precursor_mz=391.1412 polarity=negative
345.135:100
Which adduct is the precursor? [M+HCOO]-. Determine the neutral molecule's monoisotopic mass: 346.1430. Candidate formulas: C20H18N4O2 (+0.1 ppm), C17H27FO2S2 (-1.9 ppm), C12H22N6O4S (+1.9 ppm), C10H27N4O5PS (-2.8 ppm); 35 CHNOPSFCl formulas within 5 ppm. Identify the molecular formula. C20H18N4O2. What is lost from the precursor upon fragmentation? CH2O2 (formic acid from the adduct) to 345.135. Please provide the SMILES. CNC(=O)c1cc2cc(NC(=O)Cc3c[nH]c4ccccc34)ccc2[nH]1. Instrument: Orbitrap ID-X. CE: 20% (normalized).
